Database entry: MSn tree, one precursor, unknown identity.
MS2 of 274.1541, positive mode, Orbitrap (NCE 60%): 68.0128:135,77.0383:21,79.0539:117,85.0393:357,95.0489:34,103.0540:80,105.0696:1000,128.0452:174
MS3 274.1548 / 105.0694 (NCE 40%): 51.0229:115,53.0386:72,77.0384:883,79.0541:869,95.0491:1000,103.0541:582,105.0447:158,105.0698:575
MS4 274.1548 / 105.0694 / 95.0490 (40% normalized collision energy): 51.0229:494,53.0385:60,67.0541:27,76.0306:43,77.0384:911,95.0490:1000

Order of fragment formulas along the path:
C15H20N3O2+, minus C7H11N3O2 gives C8H9+
{"adduct": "[M+H]+", "formula": "C15H19N3O2", "smiles": "c1ccccc1C(C)Nc1cc(=O)n(C(C)C)c(=O)[nH]1", "name": "Mavacamten"}
